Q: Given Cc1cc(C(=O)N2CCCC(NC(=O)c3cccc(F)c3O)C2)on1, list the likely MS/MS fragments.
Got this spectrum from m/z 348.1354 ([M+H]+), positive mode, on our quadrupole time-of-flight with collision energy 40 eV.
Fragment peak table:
82.0287	19
84.0807	10
110.0239	39
139.0195	100
193.0976	90
210.1236	4
CCS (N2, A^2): 179.1
